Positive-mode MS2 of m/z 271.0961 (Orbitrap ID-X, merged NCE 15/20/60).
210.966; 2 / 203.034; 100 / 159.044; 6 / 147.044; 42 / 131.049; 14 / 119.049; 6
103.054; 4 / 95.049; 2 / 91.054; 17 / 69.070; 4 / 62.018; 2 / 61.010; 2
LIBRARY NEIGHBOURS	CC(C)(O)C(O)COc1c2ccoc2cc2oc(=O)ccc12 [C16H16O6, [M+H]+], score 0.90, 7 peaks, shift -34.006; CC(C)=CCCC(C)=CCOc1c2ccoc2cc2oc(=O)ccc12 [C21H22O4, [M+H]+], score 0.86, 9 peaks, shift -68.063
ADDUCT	[M+H]+
FORMULA	C16H14O4
RDBE	10
NP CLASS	Shikimates and Phenylpropanoids; Coumarins; Furocoumarins
SMILES	O(CC=C(C)C)c1c2ccoc2cc2oc(=O)ccc12
NAME	Isoimperatorin
